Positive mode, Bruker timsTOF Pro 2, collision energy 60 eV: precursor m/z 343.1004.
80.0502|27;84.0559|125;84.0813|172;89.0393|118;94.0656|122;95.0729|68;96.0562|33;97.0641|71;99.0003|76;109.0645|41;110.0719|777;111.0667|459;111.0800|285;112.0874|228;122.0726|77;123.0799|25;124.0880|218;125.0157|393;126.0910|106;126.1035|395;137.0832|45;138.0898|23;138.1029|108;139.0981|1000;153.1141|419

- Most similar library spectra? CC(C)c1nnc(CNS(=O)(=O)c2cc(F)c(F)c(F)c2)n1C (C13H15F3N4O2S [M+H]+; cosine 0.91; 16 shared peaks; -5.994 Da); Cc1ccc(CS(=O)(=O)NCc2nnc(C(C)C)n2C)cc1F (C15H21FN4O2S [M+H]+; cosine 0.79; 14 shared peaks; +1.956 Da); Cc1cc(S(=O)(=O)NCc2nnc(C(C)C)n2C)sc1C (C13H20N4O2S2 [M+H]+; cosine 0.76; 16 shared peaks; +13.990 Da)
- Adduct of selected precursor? [M+H]+
- How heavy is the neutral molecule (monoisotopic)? 342.0917
- What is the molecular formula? C14H19ClN4O2S
- What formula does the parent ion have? C14H20ClN4O2S+
- Can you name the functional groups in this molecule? sulfonamide, benzene ring, aryl chloride
- Structure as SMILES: Cc1ccc(Cl)c(S(=O)(=O)NCc2nnc(C(C)C)n2C)c1
- Annotated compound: 2-chloro-5-methyl-N-{[4-methyl-5-(propan-2-yl)-4H-1,2,4-triazol-3-yl]methyl}benzene-1-sulfonamide
